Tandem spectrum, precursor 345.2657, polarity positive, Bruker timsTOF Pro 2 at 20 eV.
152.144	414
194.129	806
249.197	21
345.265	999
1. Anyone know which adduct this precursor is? [M+H]+
2. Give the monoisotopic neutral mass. 344.2576
3. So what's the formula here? C20H32N4O
4. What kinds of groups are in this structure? urea, pyrazole
5. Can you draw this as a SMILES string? C(C(C)CNC(=O)N1CC2CC3CC(C2)CC1C3)n1nc(C)cc1C
